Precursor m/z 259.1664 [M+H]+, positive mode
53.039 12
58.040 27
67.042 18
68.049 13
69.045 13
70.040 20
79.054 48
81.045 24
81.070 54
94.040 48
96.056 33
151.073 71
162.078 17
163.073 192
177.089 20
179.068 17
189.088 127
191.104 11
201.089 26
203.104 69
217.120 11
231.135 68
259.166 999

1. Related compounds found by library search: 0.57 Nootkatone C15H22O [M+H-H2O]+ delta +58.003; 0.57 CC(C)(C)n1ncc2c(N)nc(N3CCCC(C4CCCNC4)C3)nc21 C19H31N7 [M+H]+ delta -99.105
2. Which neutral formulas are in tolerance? C13H18N6 (-0.7 ppm), C15H21F3 (-1.6 ppm), C12H22N2O4 (+4.5 ppm)
3. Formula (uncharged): C13H18N6
4. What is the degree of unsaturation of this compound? 8
5. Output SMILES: CCn1c(-c2ccn[nH]2)nnc1N1CC2CCC2C1
6. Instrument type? Orbitrap ID-X, MSn scans merged into one pseudo-MS2
7. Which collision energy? merged NCE 20/40/45/60
